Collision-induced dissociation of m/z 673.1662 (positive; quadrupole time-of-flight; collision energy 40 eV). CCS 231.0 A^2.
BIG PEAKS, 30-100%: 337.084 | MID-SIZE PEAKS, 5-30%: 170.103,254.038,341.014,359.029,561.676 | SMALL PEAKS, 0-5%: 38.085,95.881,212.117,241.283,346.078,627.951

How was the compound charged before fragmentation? [2M+H]+. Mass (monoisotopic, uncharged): 336.0805. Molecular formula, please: C13H13FN6O2S. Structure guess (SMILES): c1cc(S(=O)(=O)NC2CCc3nnnn3CC2)cc(F)c1C#N.
